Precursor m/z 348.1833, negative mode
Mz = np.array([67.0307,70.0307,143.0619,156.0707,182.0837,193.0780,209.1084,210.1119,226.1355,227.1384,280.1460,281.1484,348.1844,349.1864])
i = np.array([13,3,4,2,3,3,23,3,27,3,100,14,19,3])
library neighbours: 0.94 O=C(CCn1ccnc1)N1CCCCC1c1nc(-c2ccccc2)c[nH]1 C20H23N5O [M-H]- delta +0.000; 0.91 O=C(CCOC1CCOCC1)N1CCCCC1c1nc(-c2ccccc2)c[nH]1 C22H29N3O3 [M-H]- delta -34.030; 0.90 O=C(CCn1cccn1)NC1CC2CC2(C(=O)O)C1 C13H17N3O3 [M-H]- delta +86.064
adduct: [M-H]-
neutral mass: 349.1903
candidate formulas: C20H23N5O (+0.9 ppm), C19H28ClN3O (-4.3 ppm), C14H27F4NO4 (+8.5 ppm), C12H24FN7O4 (+9.2 ppm), C18H33Cl2NO (-9.6 ppm); 31 CHNOPSFCl formulas within 10 ppm
formula: C20H23N5O
precursor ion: C20H22N5O-
fragments: 280.1460 C17H18N3O-, 226.1355 C14H16N3-, 209.1084 C14H13N2-, 193.0780 C13H9N2-, 143.0619 C9H7N2-, 70.0307 C3H4NO-, 67.0307 C3H3N2-
smiles: O=C(CCn1cccn1)N1CCCCC1c1nc(-c2ccccc2)c[nH]1
instrument: Bruker timsTOF Pro 2
collision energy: 20/40/60 eV combined
ccs: 188.4
